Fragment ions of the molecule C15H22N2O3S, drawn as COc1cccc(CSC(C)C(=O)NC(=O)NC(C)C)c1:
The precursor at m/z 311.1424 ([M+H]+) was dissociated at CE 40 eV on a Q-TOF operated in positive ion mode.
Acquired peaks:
77.0389:39[C6H5+] 91.0548:153[C7H7+] 121.0656:999[C8H9O+] 147.0814:107
Collision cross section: 165.4
